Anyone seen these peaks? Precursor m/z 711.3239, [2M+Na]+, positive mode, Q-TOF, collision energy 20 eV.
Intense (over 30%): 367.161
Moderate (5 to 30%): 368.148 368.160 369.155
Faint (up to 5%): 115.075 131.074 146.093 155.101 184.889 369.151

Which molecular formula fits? C18H24N4OS. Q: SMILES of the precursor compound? Cc1ccsc1CN(C(=O)c1ccc(N2CCCC2)nn1)C(C)C.
